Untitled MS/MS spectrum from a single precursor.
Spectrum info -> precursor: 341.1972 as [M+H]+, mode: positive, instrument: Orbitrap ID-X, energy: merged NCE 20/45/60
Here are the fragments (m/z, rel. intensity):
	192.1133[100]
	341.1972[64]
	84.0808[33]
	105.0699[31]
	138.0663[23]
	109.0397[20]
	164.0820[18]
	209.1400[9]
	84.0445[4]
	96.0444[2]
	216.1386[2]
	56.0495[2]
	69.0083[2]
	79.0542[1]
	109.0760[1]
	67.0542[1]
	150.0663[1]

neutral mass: 340.1899
precursor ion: C19H25N4O2+
fragments: 192.1133 C10H14N3O+, 105.0699 C8H9+, 84.0808 C5H10N+
diagnostic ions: 84.0808 = tetrahydropyridinium (piperidine type)
formula: C19H24N4O2
rdbe: 10
groups: amide, aniline nitrogen, benzene ring, piperidine, pyrimidine
smiles: Cc1ccc(CC(=O)NC2CCCN(c3nc(C)cc(=O)[nH]3)C2)cc1
